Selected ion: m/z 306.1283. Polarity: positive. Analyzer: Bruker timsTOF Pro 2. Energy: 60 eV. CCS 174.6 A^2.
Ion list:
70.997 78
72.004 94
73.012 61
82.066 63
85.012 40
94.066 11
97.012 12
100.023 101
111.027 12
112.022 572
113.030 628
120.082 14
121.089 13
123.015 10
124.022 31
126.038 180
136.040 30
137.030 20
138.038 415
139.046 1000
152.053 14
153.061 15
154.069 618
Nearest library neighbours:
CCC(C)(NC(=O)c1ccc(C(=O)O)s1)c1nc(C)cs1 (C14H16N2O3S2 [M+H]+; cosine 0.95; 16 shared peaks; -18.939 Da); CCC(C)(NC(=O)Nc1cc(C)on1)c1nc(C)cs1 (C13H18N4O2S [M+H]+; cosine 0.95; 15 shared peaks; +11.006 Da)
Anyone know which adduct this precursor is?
[M+H]+
Monoisotopic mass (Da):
305.1198
Deduce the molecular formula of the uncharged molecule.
C15H19N3O2S
Formula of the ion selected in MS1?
C15H20N3O2S+
Predicted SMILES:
CCC(C)(NC(=O)c1cc(C2CC2)on1)c1nc(C)cs1
